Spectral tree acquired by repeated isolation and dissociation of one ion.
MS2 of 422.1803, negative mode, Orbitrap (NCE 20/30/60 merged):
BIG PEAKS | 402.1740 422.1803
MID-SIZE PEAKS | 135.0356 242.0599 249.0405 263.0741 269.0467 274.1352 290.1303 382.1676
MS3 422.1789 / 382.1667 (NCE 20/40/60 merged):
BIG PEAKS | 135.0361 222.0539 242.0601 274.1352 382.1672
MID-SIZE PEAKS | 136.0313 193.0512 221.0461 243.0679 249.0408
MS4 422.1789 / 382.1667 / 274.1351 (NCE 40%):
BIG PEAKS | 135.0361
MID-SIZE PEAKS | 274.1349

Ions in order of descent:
C20H23F3N5O2-, minus F2H2 gives C20H21FN5O2-
Ion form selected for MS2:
[M-H]-
What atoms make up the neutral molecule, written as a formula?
C20H24F3N5O2
Assigned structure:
CC1CCCCN1CC(=O)Nc1ccc(F)c(NC(=O)c2cnn(C)c2C(F)F)c1
